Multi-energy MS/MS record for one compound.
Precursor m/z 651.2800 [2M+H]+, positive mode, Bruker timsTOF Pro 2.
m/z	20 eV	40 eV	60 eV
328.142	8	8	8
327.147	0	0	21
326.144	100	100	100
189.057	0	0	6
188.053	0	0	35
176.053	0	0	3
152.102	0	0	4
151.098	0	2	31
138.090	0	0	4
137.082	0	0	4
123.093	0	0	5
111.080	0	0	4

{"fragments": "326.144 C17H20N5S+; 188.053 C11H10NS+; 151.098 C7H11N4+", "formula": "C17H19N5S", "smiles": "Cc1nc(-c2ccccc2)sc1CN1CCn2c(C)nnc2C1"}
